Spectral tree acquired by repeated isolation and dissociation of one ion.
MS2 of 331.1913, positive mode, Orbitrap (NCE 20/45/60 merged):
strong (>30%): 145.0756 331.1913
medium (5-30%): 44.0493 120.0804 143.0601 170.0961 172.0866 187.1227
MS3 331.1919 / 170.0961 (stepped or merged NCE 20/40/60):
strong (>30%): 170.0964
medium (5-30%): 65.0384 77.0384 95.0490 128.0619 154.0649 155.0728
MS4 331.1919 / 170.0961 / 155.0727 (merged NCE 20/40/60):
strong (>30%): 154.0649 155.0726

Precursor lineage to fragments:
C21H23N4+, minus C9H11N3 gives C12H12N+, minus CH3 gives C11H9N+
Q: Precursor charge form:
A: [M+H]+
Q: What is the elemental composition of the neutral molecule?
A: C21H22N4
Q: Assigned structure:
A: Cc1nc2ccccc2nc1N1CC2CN(c3ccccc3)CC2C1
